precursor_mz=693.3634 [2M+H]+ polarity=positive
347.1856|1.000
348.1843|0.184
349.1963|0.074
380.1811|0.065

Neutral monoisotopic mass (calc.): 346.1794. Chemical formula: C21H22N4O. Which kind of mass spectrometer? Bruker timsTOF Pro 2. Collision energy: 20 eV. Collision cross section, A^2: 273.2.
